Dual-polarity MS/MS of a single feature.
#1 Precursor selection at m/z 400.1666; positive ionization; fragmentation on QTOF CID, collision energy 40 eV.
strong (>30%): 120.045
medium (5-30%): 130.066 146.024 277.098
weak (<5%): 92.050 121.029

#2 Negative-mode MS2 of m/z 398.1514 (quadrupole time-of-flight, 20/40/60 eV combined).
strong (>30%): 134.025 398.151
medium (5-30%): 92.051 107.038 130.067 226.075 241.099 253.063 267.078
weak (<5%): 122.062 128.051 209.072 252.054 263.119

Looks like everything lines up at 399.1593 from 400.1666 as [M+H]+; 399.1587 from 398.1514 as [M-H]- neutral.
FORMULA: C24H21N3O3
FRAGMENTS: from the [M+H]+ precursor, 277.098 C17H13N2O2+, 146.024 C8H4NO2+, 130.066 C9H8N+, 120.045 C7H6NO+, 92.050 C6H6N+
SMILES: COc1ccccc1NC(=O)c1ccc(NC(=O)Cc2c[nH]c3ccccc23)cc1
